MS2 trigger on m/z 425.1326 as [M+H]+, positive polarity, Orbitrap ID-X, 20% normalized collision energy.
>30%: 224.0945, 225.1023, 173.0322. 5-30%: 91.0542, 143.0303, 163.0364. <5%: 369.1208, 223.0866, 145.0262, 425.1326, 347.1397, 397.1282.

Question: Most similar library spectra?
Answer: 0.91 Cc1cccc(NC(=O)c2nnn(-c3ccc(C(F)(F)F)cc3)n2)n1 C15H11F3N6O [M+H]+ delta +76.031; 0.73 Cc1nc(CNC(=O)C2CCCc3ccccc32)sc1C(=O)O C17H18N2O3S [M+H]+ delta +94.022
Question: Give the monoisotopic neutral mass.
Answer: 424.1259
Question: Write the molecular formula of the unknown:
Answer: C21H15F3N6O
Question: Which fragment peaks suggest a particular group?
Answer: 91.0542 = benzyl/tropylium
Question: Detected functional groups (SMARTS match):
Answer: amide, benzene ring, pyridine, trifluoromethyl
Question: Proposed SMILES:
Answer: O=C(c1nnn(-c2ccc(C(F)(F)F)cc2)n1)N(Cc1ccccc1)c1ccccn1
